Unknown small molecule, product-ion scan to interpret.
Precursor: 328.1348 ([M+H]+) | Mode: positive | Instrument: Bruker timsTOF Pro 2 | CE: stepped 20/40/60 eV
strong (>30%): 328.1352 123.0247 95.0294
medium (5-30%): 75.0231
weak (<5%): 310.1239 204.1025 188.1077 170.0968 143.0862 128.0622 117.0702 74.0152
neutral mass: 327.1271
precursor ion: C19H19FNO3+
fragments: 123.0247 C7H4FO+; 95.0294 C6H4F+; 75.0231 C6H3+
formula: C19H18FNO3
rdbe: 11
groups: carboxylic acid; amide; benzene ring; piperidine; aryl fluoride
smiles: O=C(O)c1ccccc1C1CCN(C(=O)c2ccc(F)cc2)CC1
